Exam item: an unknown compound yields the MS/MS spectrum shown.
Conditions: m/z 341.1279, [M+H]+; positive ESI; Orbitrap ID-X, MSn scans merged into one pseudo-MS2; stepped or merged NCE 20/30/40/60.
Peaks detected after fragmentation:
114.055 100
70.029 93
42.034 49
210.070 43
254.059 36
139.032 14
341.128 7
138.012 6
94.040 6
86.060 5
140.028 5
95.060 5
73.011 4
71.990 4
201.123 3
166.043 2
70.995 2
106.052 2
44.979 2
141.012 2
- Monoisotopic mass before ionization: 340.1205
- Looking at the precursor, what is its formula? C14H21N4O4S+
- Which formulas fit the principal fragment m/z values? 114.055 C5H8NO2+; 70.029 C3H4NO+; 42.034 C2H4N+
- Label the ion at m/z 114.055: C5H8NO2+
- Determine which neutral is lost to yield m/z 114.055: C9H13N3O2S
- Best-fit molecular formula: C14H20N4O4S
- Note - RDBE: 7
- Contained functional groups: imide; urea; morpholine; thiazole
- SMILES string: Cc1cnc(N(C(=O)N2CCOCC2)C(=O)N2CCOCC2)s1
